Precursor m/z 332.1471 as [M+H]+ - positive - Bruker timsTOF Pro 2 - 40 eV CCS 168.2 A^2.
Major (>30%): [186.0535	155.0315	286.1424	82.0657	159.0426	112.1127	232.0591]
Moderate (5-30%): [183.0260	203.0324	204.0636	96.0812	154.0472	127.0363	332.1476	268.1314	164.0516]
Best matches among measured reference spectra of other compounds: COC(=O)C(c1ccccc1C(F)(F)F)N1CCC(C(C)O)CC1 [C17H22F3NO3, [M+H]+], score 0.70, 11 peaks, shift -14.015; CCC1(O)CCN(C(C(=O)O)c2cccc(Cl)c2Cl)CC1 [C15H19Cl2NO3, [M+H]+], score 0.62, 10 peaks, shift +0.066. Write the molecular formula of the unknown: C16H20F3NO3. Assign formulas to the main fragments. 286.1424 C15H19F3NO+; 186.0535 C9H7F3N+; 82.0657 C5H8N+. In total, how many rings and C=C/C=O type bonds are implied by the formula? 6. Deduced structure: CCC1(O)CCN(C(C(=O)O)c2ccccc2C(F)(F)F)CC1.
